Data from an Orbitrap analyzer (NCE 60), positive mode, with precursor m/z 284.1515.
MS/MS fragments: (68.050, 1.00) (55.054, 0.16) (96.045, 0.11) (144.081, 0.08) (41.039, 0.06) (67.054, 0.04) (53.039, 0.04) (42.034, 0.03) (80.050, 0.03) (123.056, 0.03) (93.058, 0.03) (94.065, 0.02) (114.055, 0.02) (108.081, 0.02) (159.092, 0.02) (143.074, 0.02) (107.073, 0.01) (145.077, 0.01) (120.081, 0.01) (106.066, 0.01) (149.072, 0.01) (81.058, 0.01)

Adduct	[M+H]+
Formula	C15H17N5O
Precursor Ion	C15H18N5O+
Fragments	96.045 C5H6NO+, 80.050 C5H6N+, 68.050 C4H6N+, 42.034 C2H4N+
Smiles	Cc1nc(Cn2cc(CN(C)c3ccccc3)nn2)co1
